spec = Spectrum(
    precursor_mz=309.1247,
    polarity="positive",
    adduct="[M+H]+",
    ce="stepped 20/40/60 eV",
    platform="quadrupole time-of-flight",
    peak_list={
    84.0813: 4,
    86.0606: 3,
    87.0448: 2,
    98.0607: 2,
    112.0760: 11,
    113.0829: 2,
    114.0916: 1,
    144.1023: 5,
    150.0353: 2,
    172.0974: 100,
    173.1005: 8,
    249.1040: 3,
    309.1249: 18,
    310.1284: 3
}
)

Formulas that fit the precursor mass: C15H17FN2O4 (+0.6 ppm), C15H20N2O3S (-6.6 ppm), C12H17N6O2P (+7.7 ppm); 43 CHNOPSFCl formulas within 10 ppm. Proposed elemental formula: C15H17FN2O4. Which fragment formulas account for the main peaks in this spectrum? 172.0974 C8H14NO3+; 144.1023 C7H14NO2+; 112.0760 C6H10NO+; 86.0606 C4H8NO+; 84.0813 C5H10N+. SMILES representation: COC(=O)C1CN(Cc2nc3cc(F)ccc3o2)CC(C)O1.
